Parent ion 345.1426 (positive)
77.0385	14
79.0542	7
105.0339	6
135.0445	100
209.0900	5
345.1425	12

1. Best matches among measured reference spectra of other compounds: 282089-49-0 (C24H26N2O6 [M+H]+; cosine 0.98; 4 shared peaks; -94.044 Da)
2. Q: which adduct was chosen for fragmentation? [M+H]+
3. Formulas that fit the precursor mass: C18H23ClF2O2 (-0.4 ppm), C16H19F3N2O3 (+1.6 ppm), C19H24N2S2 (-8.0 ppm), C14H18F6N2O (+8.7 ppm), C14H27F2O3PS (-9.7 ppm); 69 CHNOPSFCl formulas within 10 ppm
4. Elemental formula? C16H19F3N2O3
5. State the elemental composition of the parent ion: C16H20F3N2O3+
6. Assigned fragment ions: 209.0900 C8H12F3N2O+, 135.0445 C8H7O2+, 105.0339 C7H5O+, 79.0542 C6H7+, 77.0385 C6H5+
7. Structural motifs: lactam; tertiary amine; benzene ring; trifluoromethyl
8. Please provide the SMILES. C(c1cccc2c1OCO2)N(CC)C1CCN(CC(F)(F)F)C1=O
9. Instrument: Bruker timsTOF Pro 2
10. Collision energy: 20/40/60 eV combined
11. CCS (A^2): 172.2
